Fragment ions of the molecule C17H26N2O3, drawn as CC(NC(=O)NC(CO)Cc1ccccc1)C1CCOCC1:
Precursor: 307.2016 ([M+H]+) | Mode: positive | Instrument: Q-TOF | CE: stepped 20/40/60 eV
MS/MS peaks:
S > 30 %: m/z 91.055 [C7H7+], 117.070 [C9H9+], 152.107 [C9H14NO+]
M 5–30 %: m/z 95.086 [C7H11+], 105.070 [C8H9+], 113.097 [C7H13O+], 130.123 [C7H16NO+]
W ≤ 5 %: m/z 69.070 [C5H9+], 83.086 [C6H11+], 115.055 [C9H7+], 307.203 [C17H27N2O3+]
